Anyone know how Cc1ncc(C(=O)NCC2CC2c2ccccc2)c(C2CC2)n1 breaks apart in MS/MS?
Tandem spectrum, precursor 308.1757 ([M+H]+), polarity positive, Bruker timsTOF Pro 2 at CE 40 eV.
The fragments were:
91.055 [100] C7H7+
161.072 [65] C9H9N2O+
131.086 [48] C10H11+
162.068 [33] C8H8N3O+
116.063 [29] C9H8+
129.071 [27] C10H9+
133.077 [26] C8H9N2+
134.084 [24] C8H10N2+
178.098 [23] C9H12N3O+
92.052 [21]
120.045 [18]
176.083 [11] C9H10N3O+
115.055 [11] C9H7+
94.066 [10]
122.061 [8]
